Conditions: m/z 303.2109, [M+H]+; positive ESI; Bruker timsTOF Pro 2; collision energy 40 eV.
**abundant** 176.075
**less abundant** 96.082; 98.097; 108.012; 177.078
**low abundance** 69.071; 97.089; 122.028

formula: C15H30N2O2S
smiles: CC1CC(C)(C)CC1NCC1CCN(S(C)(=O)=O)CC1
